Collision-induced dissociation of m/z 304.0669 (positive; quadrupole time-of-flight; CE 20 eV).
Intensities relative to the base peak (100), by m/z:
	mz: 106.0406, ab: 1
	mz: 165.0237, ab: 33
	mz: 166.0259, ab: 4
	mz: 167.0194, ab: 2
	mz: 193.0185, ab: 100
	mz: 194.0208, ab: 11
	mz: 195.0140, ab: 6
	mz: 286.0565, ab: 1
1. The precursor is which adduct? [M+H]+
2. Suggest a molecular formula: C13H10FN5OS
3. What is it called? 2-[(4-amino-5-cyanopyrimidin-2-yl)sulfanyl]-N-(4-fluorophenyl)acetamide
4. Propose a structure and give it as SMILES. N#Cc1cnc(SCC(=O)Nc2ccc(F)cc2)nc1N
